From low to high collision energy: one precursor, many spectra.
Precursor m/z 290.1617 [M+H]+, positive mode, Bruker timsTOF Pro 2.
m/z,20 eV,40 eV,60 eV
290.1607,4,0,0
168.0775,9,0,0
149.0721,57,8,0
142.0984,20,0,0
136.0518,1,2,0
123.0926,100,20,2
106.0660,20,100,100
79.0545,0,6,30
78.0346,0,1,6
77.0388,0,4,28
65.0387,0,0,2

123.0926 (C7H11N2+) is most intense at low collision energy but is overtaken by 106.0660 (C7H8N+) at high collision energy.
FRAGMENTS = 149.0721 C8H9N2O+; 142.0984 C6H12N3O+; 123.0926 C7H11N2+; 106.0660 C7H8N+; 77.0388 C6H5+
FORMULA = C14H19N5O2
SMILES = COCCn1cc(NC(=O)NCc2ncccc2C)cn1
